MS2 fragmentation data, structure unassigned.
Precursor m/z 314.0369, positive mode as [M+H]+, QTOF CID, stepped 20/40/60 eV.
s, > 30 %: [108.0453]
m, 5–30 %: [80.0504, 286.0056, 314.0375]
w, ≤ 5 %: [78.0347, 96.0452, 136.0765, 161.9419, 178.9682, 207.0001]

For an [M+H]+ ion, the uncharged species has mass 314.0369 - 1.0073 = 313.0296 Da.
Formula: C12H12ClN3O3S, +2.7 ppm, RDBE 8 (one of 77 candidates at 10 ppm).
With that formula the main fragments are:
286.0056 C10H9ClN3O3S+, loss of ethylene (C2H4)
161.9419 C4HClNO2S+, loss of C8H12N2O
108.0453 C6H6NO+, loss of C6H7ClN2O2S
80.0504 C5H6N+, loss of C7H7ClN2O3S
78.0347 C5H4N+, loss of C7H9ClN2O3S
Note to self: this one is CCOc1ncccc1CNC(=O)c1snc(O)c1Cl, C12H12ClN3O3S.
